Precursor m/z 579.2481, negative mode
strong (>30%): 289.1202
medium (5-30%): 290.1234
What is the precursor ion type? [2M-H]-
Formula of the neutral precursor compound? C15H18N2O4
Assigned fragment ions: 289.1202 C15H17N2O4-
Instrument: Bruker timsTOF Pro 2
Energy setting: 20 eV
Collision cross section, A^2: 240.2
